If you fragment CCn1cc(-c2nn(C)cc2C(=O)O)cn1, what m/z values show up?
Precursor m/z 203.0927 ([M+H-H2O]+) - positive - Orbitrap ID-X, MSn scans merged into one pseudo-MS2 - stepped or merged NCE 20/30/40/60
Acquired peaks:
{42.0338, 15} | {65.0385, 5} | {120.0556, 11} | {134.0714, 9} | {148.0507, 44} | {162.0665, 10} | {173.0828, 6} <C9H9N4+> | {175.0616, 100} <C8H7N4O+> | {175.0980, 7} <C9H11N4+> | {185.0828, 5} <C10H9N4+> | {203.0931, 75} <C10H11N4O+>
